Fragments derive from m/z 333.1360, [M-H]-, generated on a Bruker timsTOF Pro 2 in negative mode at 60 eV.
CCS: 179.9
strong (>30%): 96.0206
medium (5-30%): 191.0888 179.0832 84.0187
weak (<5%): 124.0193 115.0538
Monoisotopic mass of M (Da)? 334.1430
Formula, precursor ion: C19H17N4O2-
Label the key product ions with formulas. 96.0206 C3H2N3O-; 84.0187 C2H2N3O-
What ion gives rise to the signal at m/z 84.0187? C2H2N3O-
Proposed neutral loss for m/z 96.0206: C16H15NO
From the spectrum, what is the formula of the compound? C19H18N4O2
Note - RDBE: 13
Substructure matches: amide, benzene ring
Name: 4-[2-oxo-2-(4-phenyl-1,2,3,4-tetrahydroisoquinolin-2-yl)ethyl]-4,5-dihydro-1H-1,2,4-triazol-5-one
Enter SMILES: O=C(Cn1cn[nH]c1=O)N1Cc2ccccc2C(c2ccccc2)C1
